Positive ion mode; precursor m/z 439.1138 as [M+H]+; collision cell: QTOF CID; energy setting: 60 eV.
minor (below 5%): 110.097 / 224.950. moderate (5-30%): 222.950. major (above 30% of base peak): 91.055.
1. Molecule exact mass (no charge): 438.1055
2. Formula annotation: C22H23BrN4O
3. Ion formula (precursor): C22H24BrN4O+
4. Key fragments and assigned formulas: 222.950 C8H4BrN2O+, 91.055 C7H7+
5. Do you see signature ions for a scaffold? 91.055 = benzyl/tropylium
6. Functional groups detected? amide, tertiary amine, benzene ring, pyridine, pyrrolidine, aryl bromide
7. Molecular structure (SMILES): O=C(c1c[nH]c2ncc(Br)cc12)N1CCC2(CCN(Cc3ccccc3)C2)C1
